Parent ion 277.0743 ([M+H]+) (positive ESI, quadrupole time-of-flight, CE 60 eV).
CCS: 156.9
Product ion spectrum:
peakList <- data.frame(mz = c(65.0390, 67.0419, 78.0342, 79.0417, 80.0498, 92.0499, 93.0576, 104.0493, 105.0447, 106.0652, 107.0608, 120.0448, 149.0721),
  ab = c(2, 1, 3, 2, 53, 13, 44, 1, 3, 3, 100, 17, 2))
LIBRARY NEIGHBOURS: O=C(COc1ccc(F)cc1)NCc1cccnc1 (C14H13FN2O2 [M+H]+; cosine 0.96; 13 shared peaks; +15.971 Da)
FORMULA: C14H13ClN2O2
SMILES: O=C(COc1ccc(Cl)cc1)NCc1cccnc1
NAME: 2-(4-chlorophenoxy)-N-[(pyridin-3-yl)methyl]acetamide
